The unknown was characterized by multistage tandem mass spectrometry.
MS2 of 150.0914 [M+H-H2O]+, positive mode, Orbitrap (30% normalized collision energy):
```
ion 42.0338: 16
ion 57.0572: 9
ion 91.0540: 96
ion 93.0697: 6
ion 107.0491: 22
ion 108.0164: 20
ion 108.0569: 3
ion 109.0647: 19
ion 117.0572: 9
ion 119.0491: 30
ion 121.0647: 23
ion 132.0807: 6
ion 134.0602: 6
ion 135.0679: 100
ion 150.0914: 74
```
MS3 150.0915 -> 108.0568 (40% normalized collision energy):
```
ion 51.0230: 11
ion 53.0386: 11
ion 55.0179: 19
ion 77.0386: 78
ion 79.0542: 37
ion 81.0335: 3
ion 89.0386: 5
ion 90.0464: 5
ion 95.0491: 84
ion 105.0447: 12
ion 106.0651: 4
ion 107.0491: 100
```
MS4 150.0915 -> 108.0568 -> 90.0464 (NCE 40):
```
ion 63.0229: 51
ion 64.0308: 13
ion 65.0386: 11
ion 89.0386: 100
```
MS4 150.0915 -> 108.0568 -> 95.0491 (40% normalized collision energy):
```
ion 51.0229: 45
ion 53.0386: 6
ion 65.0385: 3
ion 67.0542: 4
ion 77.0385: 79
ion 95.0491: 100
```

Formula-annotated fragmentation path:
C9H12NO+ -(C2H4N)-> C7H8O+ -(H2O)-> C7H6+
C9H12NO+ -(C2H4N)-> C7H8O+ -(CH)-> C6H7O+
Q: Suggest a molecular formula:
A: C9H13NO2
Q: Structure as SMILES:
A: CNCC(O)c1ccc(O)cc1
Q: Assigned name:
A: (-)-Synephrine
